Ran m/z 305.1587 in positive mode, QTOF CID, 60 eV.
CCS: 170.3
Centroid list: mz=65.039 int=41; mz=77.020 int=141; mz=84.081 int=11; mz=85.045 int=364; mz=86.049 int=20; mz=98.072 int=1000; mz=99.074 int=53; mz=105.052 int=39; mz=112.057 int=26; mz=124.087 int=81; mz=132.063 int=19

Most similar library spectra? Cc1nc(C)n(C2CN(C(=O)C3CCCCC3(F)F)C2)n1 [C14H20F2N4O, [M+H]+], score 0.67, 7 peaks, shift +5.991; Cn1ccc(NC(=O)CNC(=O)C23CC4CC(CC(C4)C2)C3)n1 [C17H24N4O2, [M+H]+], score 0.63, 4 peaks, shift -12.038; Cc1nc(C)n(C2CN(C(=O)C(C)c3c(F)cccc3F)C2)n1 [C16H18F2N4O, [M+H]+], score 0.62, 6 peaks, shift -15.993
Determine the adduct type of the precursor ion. [M+H]+
Q: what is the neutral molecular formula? C13H19F3N4O
Detected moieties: amide, trifluoromethyl
Record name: 1-[3-(3,5-dimethyl-1H-1,2,4-triazol-1-yl)azetidin-1-yl]-4,4,4-trifluoro-3,3-dimethylbutan-1-one
Inferred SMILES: Cc1nc(C)n(C2CN(C(=O)CC(C)(C)C(F)(F)F)C2)n1
